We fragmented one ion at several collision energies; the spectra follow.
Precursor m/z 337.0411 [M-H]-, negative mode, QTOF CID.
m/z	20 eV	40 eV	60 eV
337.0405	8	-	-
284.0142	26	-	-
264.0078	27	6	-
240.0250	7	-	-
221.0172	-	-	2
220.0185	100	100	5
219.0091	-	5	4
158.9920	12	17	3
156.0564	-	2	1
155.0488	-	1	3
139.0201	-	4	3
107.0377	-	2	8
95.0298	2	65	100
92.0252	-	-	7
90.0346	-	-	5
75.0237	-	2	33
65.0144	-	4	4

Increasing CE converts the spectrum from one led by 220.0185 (C9H6N3O2S-) to one led by 95.0298 (C6H4F-).
Q: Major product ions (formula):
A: 284.0142 C10H7FN3O4S-, 264.0078 C10H6N3O4S-, 220.0185 C9H6N3O2S-, 158.9920 C6H4FO2S-, 95.0298 C6H4F-, 75.0237 C6H3-
Q: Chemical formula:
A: C13H11FN4O4S
Q: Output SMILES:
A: O=S(=O)(Nc1ccn(CCC#N)n1)c1ccc(C(=O)O)cc1F
Q: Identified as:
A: 4-{[1-(2-cyanoethyl)-1H-pyrazol-3-yl]sulfamoyl}-3-fluorobenzoic acid
